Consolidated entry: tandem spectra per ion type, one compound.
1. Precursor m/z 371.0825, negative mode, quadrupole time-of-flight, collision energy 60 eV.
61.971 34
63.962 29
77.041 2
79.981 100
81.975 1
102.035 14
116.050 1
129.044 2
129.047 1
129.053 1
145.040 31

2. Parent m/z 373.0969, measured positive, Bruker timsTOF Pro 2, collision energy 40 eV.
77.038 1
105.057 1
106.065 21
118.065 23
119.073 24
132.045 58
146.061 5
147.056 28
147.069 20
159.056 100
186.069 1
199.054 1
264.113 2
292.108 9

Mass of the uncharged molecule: 372.0898 from 371.0825 as [M-H]-; 372.0896 from 373.0969 as [M+H]+.
Question: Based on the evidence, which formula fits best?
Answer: C17H16N4O4S
Question: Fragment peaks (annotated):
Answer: from the [M+H]+ precursor, 159.056 C9H7N2O+; 147.056 C8H7N2O+; 132.045 C8H6NO+; 119.073 C8H9N+; 118.065 C8H8N+
Question: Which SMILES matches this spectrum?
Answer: NS(=O)(=O)Cc1ccc(NC(=O)Cn2ncc(=O)c3ccccc32)cc1
